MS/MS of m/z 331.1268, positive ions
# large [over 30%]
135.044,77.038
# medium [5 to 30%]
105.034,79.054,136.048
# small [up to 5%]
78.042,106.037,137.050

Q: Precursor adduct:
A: [M+H]+
Q: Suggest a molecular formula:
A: C15H17F3N2O3
Q: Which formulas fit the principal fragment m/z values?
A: 135.044 C8H7O2+; 105.034 C7H5O+; 79.054 C6H7+; 77.038 C6H5+
Q: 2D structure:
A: CN(Cc1ccc2c(c1)OCO2)C(=O)C1CNCC1C(F)(F)F
Q: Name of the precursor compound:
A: (3S,4S)-N-[(1,3-dioxaindan-5-yl)methyl]-N-methyl-4-(trifluoromethyl)pyrrolidine-3-carboxamide
Q: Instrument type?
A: Bruker timsTOF Pro 2
Q: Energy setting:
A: 60 eV
Q: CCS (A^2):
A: 170.9
